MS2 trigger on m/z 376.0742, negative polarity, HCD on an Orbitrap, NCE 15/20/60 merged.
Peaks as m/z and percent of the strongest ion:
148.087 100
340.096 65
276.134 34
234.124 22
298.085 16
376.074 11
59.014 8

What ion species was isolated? [M+Cl]-. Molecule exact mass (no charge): 341.1045. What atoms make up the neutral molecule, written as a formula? C14H19N3O5S. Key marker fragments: 59.014 = acetate or sugar cross-ring ion. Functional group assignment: ester, amide, aniline nitrogen, sulfonamide, benzene ring. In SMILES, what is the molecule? CC(=O)OC(C)(C)C(=O)Nc1ccc2c(c1)N(C)S(=O)(=O)N2C.
